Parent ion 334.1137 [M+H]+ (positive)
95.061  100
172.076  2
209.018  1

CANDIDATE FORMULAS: C15H22ClFNO2P (+1.1 ppm), C15H16FN5OS (+1.4 ppm), C19H21Cl2N (+4.0 ppm), C10H25ClN3O3PS (+6.4 ppm); 65 CHNOPSFCl formulas within 10 ppm
FORMULA: C15H16FN5OS
FRAGMENTS: 95.061 C5H7N2+
SMILES: Cc1cc2sc(NC(=O)N(C)Cc3cnn(C)c3)nc2cc1F
INSTRUMENT: Bruker timsTOF Pro 2
COLLISION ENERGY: 20/40/60 eV combined
CCS: 175.5
